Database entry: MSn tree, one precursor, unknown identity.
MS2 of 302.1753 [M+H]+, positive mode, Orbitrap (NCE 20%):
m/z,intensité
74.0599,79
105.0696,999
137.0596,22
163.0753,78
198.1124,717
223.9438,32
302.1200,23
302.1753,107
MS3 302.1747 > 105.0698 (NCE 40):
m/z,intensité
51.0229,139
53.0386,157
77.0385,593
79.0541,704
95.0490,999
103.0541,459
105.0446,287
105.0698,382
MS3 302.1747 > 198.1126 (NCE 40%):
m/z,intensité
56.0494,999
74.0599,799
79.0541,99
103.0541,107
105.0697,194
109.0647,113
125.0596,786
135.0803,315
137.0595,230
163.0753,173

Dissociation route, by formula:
C18H24NO3+ -(C10H15NO3)-> C8H9+
C18H24NO3+ -(C8H8)-> C10H16NO3+
{"formula": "C18H23NO3", "smiles": "c1(C(C)NCC(O)COc2cccc(OC)c2)ccccc1"}
